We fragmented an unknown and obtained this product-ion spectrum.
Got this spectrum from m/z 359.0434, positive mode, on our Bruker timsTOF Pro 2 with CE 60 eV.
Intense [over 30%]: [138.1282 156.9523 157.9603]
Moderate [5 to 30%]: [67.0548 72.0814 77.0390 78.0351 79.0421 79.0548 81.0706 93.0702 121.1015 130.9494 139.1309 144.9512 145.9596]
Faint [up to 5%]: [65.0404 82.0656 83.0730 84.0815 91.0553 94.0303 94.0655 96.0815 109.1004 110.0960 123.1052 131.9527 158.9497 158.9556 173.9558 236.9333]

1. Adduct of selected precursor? [M+H]+
2. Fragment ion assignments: 157.9603 C5H5BrN+; 156.9523 C5H4BrN+; 138.1282 C9H16N+; 121.1015 C9H13+; 93.0702 C7H9+; 81.0706 C6H9+; 79.0421 C5H5N+; 78.0351 C5H4N+
3. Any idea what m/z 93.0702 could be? C7H9+
4. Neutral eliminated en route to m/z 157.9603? C9H15NO2S
5. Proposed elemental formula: C14H19BrN2O2S
6. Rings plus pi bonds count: 6
7. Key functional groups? sulfonamide, pyridine, pyrrolidine, aryl bromide
8. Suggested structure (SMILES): C1(C)(C)CN(S(=O)(=O)c2cncc(Br)c2)C2CCCC21
